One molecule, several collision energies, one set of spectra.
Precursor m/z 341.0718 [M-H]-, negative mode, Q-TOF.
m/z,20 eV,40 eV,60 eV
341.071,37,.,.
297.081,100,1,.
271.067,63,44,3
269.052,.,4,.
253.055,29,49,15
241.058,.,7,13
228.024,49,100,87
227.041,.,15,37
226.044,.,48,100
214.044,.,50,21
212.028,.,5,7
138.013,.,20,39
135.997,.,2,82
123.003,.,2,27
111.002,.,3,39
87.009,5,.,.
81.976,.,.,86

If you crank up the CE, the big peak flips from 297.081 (C15H13N4OS-) to 226.044 (C12H8N3S-).
{"fragments": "297.081 C15H13N4OS-; 271.067 C13H11N4OS-; 253.055 C13H9N4S-; 241.058 C12H9N4S-; 227.041 C11H7N4S-; 226.044 C12H8N3S-; 214.044 C11H8N3S-; 138.013 C5H4N3S-", "formula": "C16H14N4O3S", "smiles": "O=C(O)C1CN(c2ncnc3c(-c4ccccc4)nsc23)CCO1"}
